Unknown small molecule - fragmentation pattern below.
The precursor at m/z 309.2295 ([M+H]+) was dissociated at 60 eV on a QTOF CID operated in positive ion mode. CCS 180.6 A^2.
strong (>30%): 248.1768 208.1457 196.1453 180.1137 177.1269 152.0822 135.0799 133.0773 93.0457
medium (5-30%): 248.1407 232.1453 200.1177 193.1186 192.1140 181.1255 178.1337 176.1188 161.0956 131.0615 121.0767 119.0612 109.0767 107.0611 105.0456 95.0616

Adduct [M+H]+ -> M = 309.2295 - 1.0073 = 308.2222 Da
Candidates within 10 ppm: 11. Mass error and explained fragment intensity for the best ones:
C14H33N2O3P -2.1 ppm, 24%
C16H28N4O2 +3.2 ppm, 83%
C11H29ClN8 +6.0 ppm, 22%
C9H25FN10O +8.2 ppm, 43%
C21H28N2 -9.8 ppm, 37%
Assigned: C16H28N4O2; ppm error +3.2; rings + double bonds 5.
Product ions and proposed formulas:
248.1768 C14H22N3O+, loss of C2H7NO
208.1457 C11H18N3O+, loss of C5H11NO
196.1453 C10H18N3O+, loss of C6H11NO
133.0773 C8H9N2+, loss of C8H20N2O2
93.0457 C5H5N2+, loss of C11H24N2O2
The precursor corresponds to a C16H28N4O2 species with structure COCc1cc(N2CC(O)C(N(C)C)C2)nc(C(C)(C)C)n1.
